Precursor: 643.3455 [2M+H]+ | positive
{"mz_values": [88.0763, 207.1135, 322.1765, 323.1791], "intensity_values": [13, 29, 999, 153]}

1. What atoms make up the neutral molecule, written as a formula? C16H23N3O4
2. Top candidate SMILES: COC(C)C(N)C(=O)Nc1ccc(NC(=O)C2CCCO2)cc1
3. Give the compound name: N-{4-[(2S,3R)-2-amino-3-methoxybutanamido]phenyl}oxolane-2-carboxamide
4. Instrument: Bruker timsTOF Pro 2
5. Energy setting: 20 eV
6. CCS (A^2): 264.9
